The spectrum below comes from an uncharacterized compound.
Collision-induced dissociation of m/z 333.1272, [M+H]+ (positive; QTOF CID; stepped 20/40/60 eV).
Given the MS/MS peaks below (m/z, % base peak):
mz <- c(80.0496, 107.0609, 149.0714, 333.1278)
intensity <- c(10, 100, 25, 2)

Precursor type [M+H]+; M(neutral) = 333.1272 - 1.0073 = 332.1199 Da.
Of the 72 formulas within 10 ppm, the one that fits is C17H20N2O3S (+1.4 ppm, RDBE 9).
Candidate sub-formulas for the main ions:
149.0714 C8H9N2O+, loss of C9H12O2S
107.0609 C6H7N2+, loss of C11H14O3S
Portions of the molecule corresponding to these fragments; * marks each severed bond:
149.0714 *Nc1ccc(NC(C)=O)cc1
107.0609 *Nc1ccc(N*)cc1
The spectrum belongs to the C17H20N2O3S compound CC(=O)Nc1ccc(NS(=O)(=O)c2c(C)cc(C)cc2C)cc1.
